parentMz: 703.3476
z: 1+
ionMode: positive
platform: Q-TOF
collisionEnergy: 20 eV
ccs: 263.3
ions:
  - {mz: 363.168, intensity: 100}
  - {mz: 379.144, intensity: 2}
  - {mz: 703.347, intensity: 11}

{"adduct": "[2M+Na]+", "neutral_mass": "340.1787", "formula": "C20H24N2O3", "precursor_ion": "C40H48N4NaO6+"}
